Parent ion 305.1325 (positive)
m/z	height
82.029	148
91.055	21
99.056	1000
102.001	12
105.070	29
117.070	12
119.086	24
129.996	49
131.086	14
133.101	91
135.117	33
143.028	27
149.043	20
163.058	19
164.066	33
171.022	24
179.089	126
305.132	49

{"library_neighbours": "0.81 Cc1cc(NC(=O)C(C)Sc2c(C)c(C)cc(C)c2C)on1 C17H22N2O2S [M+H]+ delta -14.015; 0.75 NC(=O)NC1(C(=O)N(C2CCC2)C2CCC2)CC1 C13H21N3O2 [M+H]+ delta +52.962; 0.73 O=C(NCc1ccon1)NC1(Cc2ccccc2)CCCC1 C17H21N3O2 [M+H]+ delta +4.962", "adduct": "[M+H]+", "formula": "C16H20N2O2S", "fragments": "179.089 C11H15S+; 99.056 C4H7N2O+; 82.029 C4H4NO+", "smiles": "c1(C)c(C)cc(C)c(C)c1SCC(=O)Nc1cc(C)no1", "instrument": "Bruker timsTOF Pro 2", "collision_energy": "20/40/60 eV combined", "ccs": "172.2"}
